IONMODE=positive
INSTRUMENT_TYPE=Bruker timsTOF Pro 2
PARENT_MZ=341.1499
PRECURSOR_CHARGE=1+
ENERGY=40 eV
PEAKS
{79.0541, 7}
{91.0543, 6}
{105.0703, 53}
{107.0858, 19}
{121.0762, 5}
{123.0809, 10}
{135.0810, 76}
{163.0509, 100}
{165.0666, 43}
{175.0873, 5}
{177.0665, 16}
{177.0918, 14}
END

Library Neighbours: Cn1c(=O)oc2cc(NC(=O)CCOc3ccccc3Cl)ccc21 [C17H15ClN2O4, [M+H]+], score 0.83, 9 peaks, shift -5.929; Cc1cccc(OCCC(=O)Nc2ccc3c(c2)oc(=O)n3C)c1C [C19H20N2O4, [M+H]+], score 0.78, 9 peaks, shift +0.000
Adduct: [M+H]+
Formula: C19H20N2O4
Smiles: Cc1ccc(OCCC(=O)Nc2ccc3c(c2)oc(=O)n3C)cc1C
